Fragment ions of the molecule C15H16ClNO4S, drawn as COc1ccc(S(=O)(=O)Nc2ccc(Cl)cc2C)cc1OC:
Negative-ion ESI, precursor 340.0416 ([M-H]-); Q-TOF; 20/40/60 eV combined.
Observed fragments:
Mass,norm. int.
95.0145,6
122.0374,8
137.0611,5
138.0325,4
201.0234,11
210.0565,13
218.0383,5
225.0799,13
228.0230,8
246.0333,23
260.0487,6
296.0152,4
309.9953,9
324.0113,9
325.0190,17
340.0418,100
Ion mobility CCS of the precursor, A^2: 177.3
